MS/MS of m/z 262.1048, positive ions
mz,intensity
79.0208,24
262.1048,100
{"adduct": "[M+Na]+", "neutral_mass": "239.1158", "candidate_formulas": "C12H17NO4 (-0.7 ppm), C6H18N5O3P (+3.6 ppm), C13H18FNS (+4.9 ppm); 5 CHNOPSFCl formulas within 5 ppm", "formula": "C12H17NO4", "precursor_ion": "C12H17NNaO4+", "rdbe": "5", "instrument": "Orbitrap ID-X", "collision_energy": "NCE 30"}
